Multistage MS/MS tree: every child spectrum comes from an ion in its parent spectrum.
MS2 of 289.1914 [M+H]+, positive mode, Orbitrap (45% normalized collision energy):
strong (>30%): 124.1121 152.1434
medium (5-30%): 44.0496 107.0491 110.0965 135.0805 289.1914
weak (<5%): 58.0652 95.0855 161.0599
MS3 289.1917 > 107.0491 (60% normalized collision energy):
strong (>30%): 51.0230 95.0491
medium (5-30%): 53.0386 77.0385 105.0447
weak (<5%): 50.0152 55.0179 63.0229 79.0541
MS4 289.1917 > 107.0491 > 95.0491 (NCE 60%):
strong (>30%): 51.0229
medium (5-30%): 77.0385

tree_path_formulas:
C17H25N2O2+ -(C10H18N2O)-> C7H7O+ -(C)-> C6H7O+
Determine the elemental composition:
C17H24N2O2
Structure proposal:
NC(=O)c1ccc(OCCCN2CC3CCCC3C2)cc1
